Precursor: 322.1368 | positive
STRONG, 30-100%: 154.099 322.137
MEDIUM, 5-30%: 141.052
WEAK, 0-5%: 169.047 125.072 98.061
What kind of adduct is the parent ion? [M+H]+. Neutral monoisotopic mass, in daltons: 321.1289. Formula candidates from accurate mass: C16H17F2N3O2 (+2.0 ppm), C9H22F3N5S2 (+8.3 ppm), C22H15N3 (+9.1 ppm), C14H16F5N3 (+9.6 ppm); 41 CHNOPSFCl formulas within 10 ppm. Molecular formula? C16H17F2N3O2. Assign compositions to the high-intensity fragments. 169.047 C9H7F2O+, 141.052 C8H7F2+. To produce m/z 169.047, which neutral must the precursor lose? C7H11N3O. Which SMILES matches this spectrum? C1C(c2nc(C)no2)CCN1C(=O)CCc1cc(F)ccc1F. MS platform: Bruker timsTOF Pro 2. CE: 20 eV. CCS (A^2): 170.1.
